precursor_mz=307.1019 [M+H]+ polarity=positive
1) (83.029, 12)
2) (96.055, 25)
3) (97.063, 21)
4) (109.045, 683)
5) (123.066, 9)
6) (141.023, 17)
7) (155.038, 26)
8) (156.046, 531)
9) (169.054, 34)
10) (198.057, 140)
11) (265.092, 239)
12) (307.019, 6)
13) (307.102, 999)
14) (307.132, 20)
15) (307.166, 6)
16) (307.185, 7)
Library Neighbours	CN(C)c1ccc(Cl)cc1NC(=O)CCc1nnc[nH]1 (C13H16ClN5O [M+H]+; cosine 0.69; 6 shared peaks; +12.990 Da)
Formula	C14H15FN4OS
Precursor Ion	C14H16FN4OS+
Fragments	265.092 C12H14FN4S+; 198.057 C7H10N4OS+; 169.054 C6H9N4S+; 156.046 C5H8N4S+; 109.045 C7H6F+
Diagnostic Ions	109.045 = fluorobenzyl
Smiles	c1cc(CSc2nnc3n2CCCN3C(C)=O)ccc1F
Instrument	Orbitrap ID-X
Collision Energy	merged NCE 20/45/60
